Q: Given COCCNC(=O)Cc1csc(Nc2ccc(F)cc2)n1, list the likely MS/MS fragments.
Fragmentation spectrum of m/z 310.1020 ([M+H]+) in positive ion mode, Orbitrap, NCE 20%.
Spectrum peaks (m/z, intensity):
59.049 (12, C3H7O+), 76.076 (9, C3H10NO+), 207.039 (23, C10H8FN2S+), 209.054 (9, C10H10FN2S+), 235.033 (22, C11H8FN2OS+), 278.076 (24, C13H13FN3OS+), 292.092 (16, C14H15FN3OS+), 310.102 (100, C14H17FN3O2S+)
